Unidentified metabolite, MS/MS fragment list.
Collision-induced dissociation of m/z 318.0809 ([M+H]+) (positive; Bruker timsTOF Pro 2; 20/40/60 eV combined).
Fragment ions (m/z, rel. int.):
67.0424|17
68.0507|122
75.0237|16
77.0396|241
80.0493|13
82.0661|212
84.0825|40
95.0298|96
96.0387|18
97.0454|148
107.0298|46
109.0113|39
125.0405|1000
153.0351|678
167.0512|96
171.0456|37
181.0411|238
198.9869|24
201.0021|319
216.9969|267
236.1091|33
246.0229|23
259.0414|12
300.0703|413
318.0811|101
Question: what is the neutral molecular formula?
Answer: C13H16FNO5S
Question: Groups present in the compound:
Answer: carboxylic acid; alcohol; sulfonamide; benzene ring; aryl fluoride
Question: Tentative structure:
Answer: CCC1(O)CN(S(=O)(=O)c2cc(C(=O)O)cc(F)c2C)C1
